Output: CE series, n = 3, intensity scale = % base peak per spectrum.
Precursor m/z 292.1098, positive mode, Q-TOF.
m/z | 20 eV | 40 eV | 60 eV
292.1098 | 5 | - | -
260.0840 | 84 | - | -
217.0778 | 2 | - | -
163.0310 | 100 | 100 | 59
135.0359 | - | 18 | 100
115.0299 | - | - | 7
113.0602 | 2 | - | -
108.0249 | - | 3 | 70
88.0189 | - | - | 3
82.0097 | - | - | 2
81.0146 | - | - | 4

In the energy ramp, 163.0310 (C8H4FN2O+) starts as the base peak and 135.0359 (C7H4FN2+) ends as it.
Q: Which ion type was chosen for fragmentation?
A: [M+H]+
Q: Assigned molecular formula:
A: C14H14FN3O3
Q: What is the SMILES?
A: COC(=O)C1(CNC(=O)c2ccc3[nH]cnc3c2F)CC1
